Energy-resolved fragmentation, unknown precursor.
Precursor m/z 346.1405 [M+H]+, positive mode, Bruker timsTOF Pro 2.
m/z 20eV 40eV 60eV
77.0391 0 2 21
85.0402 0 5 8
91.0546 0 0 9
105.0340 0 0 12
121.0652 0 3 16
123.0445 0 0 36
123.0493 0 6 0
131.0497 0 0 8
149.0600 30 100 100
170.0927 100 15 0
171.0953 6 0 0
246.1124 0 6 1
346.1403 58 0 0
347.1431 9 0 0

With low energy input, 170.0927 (C7H12N3O2+) is the prominent product ion; with high energy input, 149.0600 (C9H9O2+) is.
Interpreted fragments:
170.0927 C7H12N3O2+, 149.0600 C9H9O2+, 123.0445 C7H7O2+, 121.0652 C8H9O+, 105.0340 C7H5O+, 77.0391 C6H5+
Composition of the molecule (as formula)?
C17H19N3O5
In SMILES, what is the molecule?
n1cc(OC2COCC2NC(=O)Cc2ccc3c(c2)OCCO3)c[nH]1
